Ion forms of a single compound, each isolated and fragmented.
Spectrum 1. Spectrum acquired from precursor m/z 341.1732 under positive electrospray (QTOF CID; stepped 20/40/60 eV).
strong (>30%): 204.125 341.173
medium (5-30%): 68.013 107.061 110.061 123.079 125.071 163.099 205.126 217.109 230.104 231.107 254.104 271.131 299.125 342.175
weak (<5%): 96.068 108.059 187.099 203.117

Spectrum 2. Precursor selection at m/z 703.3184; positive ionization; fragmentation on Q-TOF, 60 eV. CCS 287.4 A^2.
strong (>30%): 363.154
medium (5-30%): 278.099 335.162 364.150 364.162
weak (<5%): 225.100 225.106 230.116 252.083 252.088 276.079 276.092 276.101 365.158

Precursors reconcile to 340.1659 from 341.1732 as [M+H]+; 340.1646 from 703.3184 as [2M+Na]+.
Question: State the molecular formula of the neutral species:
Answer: C17H20N6O2
Question: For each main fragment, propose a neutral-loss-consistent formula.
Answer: from the [M+H]+ precursor, 230.104 C11H12N5O+, 217.109 C11H13N4O+, 204.125 C10H14N5+, 125.071 C6H9N2O+, 110.061 C6H8NO+
Question: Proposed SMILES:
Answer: n1c(C)cc(NC(=O)c2cc(C(C)C)no2)n1-c1nc(C)cc(C)n1
Question: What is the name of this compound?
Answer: N-[1-(4,6-dimethylpyrimidin-2-yl)-3-methyl-1H-pyrazol-5-yl]-3-(propan-2-yl)-1,2-oxazole-5-carboxamide
